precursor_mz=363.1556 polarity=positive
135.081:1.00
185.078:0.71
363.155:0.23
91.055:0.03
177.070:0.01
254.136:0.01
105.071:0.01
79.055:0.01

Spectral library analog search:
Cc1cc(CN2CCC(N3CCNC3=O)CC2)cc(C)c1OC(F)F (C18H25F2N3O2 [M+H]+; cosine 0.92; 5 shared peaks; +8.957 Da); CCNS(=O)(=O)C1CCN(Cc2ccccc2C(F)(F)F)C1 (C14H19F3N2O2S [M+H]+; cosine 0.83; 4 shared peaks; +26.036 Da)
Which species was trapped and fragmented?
[M+H]+
Molecular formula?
C16H24F2N2O3S
Are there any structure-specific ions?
91.055 = benzyl/tropylium
2D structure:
CCNS(=O)(=O)C1CCN(Cc2cc(C)c(OC(F)F)c(C)c2)C1
Instrument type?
Bruker timsTOF Pro 2
Collision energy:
stepped 20/40/60 eV
Collision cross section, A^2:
185.6
